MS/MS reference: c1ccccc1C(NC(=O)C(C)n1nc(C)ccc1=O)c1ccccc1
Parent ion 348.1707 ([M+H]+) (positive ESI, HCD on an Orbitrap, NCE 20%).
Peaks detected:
| m/z | rel. int. | ion |
|---|---|---|
| 137.0708 | 14 | C7H9N2O+ |
| 165.0659 | 53 | C8H9N2O2+ |
| 167.0855 | 100 | C13H11+ |
